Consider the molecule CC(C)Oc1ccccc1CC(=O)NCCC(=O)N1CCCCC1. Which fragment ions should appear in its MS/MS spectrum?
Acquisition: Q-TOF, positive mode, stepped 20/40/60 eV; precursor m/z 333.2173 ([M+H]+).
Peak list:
79.055|34%
86.097|85%
107.050|57%
135.045|87%
140.108|91%
157.135|48%
248.129|100%
333.218|40%
Ion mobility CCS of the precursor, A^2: 184.0
